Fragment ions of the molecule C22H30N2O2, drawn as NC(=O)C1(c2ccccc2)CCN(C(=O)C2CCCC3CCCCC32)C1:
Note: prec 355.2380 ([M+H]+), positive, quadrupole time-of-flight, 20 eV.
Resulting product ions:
#peak_mz, INTENSITY
81.070, 44
137.133, 184
146.097, 46
191.118, 794
310.217, 41
355.238, 999
Collision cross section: 189.3
